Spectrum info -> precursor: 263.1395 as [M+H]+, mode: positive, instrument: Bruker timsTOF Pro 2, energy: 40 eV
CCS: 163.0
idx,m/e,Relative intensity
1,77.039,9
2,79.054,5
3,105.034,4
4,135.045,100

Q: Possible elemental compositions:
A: C14H18N2O3 (+1.8 ppm), C9H19ClN6O (+5.1 ppm), C9H18F4N2O2 (+6.8 ppm), C7H15FN8O2 (+7.7 ppm); 13 CHNOPSFCl formulas within 10 ppm
Q: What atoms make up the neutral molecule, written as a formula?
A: C14H18N2O3
Q: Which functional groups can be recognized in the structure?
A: amide; secondary amine; benzene ring; pyrrolidine
Q: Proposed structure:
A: c1(CN(C)C(=O)C2CCNC2)ccc2c(c1)OCO2
